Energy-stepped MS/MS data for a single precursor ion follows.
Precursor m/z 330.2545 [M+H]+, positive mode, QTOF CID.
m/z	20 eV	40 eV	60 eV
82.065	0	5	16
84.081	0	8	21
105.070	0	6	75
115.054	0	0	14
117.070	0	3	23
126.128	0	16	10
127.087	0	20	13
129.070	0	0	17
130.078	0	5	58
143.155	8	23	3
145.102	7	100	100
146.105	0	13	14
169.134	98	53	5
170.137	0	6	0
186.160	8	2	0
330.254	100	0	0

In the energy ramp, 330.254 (C20H32N3O+) starts as the base peak and 145.102 (C11H13+) ends as it.
- Peak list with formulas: 169.134 C9H17N2O+; 145.102 C11H13+; 143.155 C8H19N2+; 130.078 C10H10+; 129.070 C10H9+; 127.087 C6H11N2O+; 126.128 C8H16N+; 117.070 C9H9+
- What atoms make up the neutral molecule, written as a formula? C20H31N3O
- Give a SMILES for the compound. c12cc(C)ccc1CCCC2NC(=O)NCC1CCN(C(C)C)C1
